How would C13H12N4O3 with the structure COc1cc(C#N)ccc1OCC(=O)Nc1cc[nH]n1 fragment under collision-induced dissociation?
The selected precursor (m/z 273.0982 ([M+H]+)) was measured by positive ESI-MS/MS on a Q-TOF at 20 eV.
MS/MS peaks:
strong (>30%): 96.0567 [C4H6N3+] 124.0517 [C5H6N3O+] 273.0992 [C13H13N4O3+] 162.0558 [C9H8NO2+] 125.0592 [C7H9O2+] 255.0885 [C13H11N4O2+]
medium (5-30%): 83.0492 147.0322 84.0570 [C3H6N3+] 187.0511 [C10H7N2O2+]
weak (<5%): 245.1038 [C12H13N4O2+] 240.0653 [C12H8N4O2+] 228.0771 [C12H10N3O2+]
